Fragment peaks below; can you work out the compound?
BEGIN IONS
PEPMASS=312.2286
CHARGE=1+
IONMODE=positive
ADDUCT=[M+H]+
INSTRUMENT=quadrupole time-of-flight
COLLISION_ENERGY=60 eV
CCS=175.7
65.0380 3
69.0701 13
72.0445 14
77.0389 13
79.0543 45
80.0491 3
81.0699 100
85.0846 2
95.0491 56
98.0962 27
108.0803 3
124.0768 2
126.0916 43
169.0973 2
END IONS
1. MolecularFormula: C16H29N3O3
2. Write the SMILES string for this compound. CN(C)C(=O)C1(CNC(=O)NC2(CO)CCCC2)CCCC1
